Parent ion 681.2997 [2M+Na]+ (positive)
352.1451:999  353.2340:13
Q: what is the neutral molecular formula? C15H21F2N3O3
Elemental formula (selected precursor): C30H42F4N6NaO6+
MS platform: Bruker timsTOF Pro 2
Which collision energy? 20 eV
Collision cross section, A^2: 256.2
